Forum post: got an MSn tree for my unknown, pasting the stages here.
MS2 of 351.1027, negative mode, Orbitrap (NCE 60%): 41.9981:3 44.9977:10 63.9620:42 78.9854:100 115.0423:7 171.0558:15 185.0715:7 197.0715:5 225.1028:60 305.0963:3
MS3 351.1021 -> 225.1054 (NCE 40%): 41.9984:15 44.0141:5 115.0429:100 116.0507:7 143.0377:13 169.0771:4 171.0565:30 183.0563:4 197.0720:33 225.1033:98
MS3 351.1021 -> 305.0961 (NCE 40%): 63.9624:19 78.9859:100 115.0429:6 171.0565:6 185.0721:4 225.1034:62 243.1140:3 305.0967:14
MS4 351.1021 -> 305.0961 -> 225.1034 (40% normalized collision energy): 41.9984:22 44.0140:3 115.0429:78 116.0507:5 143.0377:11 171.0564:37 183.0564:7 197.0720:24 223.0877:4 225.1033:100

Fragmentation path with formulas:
C16H19N2O5S- -(CH2O2)-> C15H17N2O3S- -(CH4O2S)-> C14H13N2O-
1. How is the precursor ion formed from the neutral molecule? [M+HCOO]-
2. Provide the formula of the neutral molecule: C15H18N2O3S
3. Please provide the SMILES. CS(=O)(=O)C1CCCN(C(=O)c2ccc3cc[nH]c3c2)C1
